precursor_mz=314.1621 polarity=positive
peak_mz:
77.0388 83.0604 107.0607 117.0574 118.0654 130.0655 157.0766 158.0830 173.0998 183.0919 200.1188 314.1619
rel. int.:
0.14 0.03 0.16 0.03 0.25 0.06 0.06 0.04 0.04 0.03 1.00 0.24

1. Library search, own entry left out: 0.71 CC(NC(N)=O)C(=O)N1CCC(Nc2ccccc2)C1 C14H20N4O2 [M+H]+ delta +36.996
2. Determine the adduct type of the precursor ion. [M+H]+
3. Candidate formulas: C11H22F3N5S (+0.1 ppm), C14H24N3O3P (-2.3 ppm), C16H19N5O2 (+3.0 ppm), C13H23ClF3N3 (+5.0 ppm); 27 CHNOPSFCl formulas within 10 ppm
4. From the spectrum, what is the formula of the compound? C16H19N5O2
5. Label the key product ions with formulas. 200.1188 C12H14N3+; 107.0607 C6H7N2+; 77.0388 C6H5+
6. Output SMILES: COCc1noc(C(C)Nc2cnn(-c3ccccc3)c2C)n1
7. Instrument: Bruker timsTOF Pro 2
8. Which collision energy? 20/40/60 eV combined
9. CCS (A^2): 173.0
